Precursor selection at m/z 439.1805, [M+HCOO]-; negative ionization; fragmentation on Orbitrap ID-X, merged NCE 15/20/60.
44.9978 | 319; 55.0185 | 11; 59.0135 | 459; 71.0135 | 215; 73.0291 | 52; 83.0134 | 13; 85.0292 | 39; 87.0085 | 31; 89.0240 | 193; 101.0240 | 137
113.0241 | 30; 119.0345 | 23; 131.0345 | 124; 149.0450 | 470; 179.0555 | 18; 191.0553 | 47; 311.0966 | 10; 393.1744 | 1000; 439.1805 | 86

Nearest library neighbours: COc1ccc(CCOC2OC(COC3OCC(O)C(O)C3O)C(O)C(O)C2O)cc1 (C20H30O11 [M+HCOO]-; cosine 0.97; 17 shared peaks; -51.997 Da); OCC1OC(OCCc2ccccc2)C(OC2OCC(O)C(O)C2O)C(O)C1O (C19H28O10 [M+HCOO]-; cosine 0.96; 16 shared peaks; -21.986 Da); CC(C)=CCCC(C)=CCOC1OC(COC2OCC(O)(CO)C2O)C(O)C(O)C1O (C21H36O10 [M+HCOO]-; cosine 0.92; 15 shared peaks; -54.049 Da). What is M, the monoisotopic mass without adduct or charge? 394.1839. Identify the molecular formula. C17H30O10. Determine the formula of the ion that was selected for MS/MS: C18H31O12-. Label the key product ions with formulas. 393.1744 C17H29O10-; 149.0450 C5H9O5-; 59.0135 C2H3O2-. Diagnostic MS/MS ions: 59.0135 = acetate or sugar cross-ring ion. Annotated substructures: alcohol; glycoside. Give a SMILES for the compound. CCC=CCCOC1OC(COC2OCC(O)C(O)C2O)C(O)C(O)C1O. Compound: (Z)-3-Hexenylvicianoside.
